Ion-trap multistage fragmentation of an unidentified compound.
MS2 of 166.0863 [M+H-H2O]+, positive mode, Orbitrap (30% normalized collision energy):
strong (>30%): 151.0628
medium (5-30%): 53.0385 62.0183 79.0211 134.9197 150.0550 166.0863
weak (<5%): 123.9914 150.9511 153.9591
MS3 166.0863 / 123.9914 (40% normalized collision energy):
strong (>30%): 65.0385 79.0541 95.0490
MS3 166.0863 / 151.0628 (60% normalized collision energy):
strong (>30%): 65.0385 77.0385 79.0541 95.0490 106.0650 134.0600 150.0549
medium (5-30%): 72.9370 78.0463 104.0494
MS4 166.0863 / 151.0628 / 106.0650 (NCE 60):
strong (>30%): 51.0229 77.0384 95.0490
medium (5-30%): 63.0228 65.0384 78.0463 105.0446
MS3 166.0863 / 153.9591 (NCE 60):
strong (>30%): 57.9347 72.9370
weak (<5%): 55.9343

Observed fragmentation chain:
C9H12NO2+, minus CH3 gives C8H9NO2+, minus CHO2 gives C7H8N+
Formula: C9H13NO3
Smiles: C1CC1NC(=O)C1(C(=O)O)CCC1
